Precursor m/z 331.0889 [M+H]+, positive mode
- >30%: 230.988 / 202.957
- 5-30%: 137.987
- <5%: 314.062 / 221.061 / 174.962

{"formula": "C14H19ClN2O3S", "smiles": "CCS(=O)(=O)c1ccc(Cl)c(C(=O)N2CCCC(N)C2)c1", "instrument": "Bruker timsTOF Pro 2", "collision_energy": "40 eV", "ccs": "181.6"}
